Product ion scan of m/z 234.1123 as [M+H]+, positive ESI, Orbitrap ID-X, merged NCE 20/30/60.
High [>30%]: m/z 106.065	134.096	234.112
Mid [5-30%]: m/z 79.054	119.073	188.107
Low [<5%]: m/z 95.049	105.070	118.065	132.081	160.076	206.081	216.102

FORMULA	C13H15NO3
GROUPS	carboxylic acid, lactam, benzene ring
SMILES	CCc1ccccc1N1CC(C(=O)O)CC1=O
